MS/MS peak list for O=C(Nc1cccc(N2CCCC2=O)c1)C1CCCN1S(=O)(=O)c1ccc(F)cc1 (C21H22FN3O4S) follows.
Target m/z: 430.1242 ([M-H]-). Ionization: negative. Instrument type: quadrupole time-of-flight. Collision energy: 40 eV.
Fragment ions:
158.9924 → 100 C6H4FO2S-
95.0304 → 29 C6H4F-
175.0881 → 18 C10H11N2O-
430.1245 → 6 C21H21FN3O4S-
174.0032 → 5 C6H5FNO2S-
190.0673 → 3
